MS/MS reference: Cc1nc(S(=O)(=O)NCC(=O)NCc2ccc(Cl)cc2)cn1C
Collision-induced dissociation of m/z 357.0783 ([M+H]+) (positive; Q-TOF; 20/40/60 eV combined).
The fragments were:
89.0388=9 | 95.0605=7 | 97.0763=12 | 101.0170=8 | 125.0157=100 |
143.0281=11 | 159.0229=35 | 177.0337=25 | 188.0496=12 | 312.0568=5 |
357.0788=69
